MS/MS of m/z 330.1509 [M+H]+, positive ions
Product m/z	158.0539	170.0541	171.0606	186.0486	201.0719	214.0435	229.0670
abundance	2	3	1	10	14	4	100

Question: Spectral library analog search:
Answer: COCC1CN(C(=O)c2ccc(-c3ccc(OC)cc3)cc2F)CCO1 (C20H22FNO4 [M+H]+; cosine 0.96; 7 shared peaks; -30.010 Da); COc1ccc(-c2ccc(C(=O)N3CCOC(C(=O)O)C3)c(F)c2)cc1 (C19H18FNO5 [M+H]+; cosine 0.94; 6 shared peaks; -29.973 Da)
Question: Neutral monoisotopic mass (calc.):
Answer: 329.1427
Question: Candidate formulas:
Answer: C12H26ClFN3O2P (+0.3 ppm), C19H20FNO3 (+2.7 ppm), C12H28NO5PS (+3.2 ppm), C17H22F3NS (+3.4 ppm), C14H21ClFN5O (+5.3 ppm); 44 CHNOPSFCl formulas within 10 ppm
Question: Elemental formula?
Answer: C19H20FNO3
Question: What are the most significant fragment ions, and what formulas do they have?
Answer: 229.0670 C14H10FO2+, 201.0719 C13H10FO+, 186.0486 C12H7FO+
Question: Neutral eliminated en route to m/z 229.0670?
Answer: C5H11NO
Question: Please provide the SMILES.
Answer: COc1ccc(-c2ccc(C(=O)N3CCCC(O)C3)c(F)c2)cc1
Question: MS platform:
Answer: Bruker timsTOF Pro 2
Question: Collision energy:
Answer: 40 eV
Question: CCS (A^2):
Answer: 180.9
